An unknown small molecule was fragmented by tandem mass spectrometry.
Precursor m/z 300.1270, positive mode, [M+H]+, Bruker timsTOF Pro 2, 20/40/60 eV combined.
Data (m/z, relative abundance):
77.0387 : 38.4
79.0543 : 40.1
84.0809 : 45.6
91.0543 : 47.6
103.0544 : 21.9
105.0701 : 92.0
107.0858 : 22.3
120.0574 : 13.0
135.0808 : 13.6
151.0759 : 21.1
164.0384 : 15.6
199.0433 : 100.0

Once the [M+H]+ adduct is accounted for, M = 300.1270 - 1.0073 = 299.1197 Da.
Tolerance 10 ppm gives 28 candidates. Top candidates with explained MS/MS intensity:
C13H19FN3O2P -0.6 ppm, 100%
C12H15F2N5O2 +1.1 ppm, 100%
C14H21NO4S +2.0 ppm, 100%
C15H14FN5O +5.0 ppm, 96%
Fragment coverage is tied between C14H21NO4S and C12H15F2N5O2; the assignment is C14H21NO4S (+2.0 ppm, RDBE 5).
With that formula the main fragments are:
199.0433 C9H11O3S+, loss of C5H11NO
105.0701 C8H9+, loss of C6H13NO4S
91.0543 C7H7+, loss of C7H15NO4S
84.0809 C5H10N+, loss of C9H12O4S
77.0387 C6H5+, loss of C8H17NO4S; phenyl
Formula C14H21NO4S - structure COc1cc(C)c(C)cc1S(=O)(=O)NCC1CCCO1.
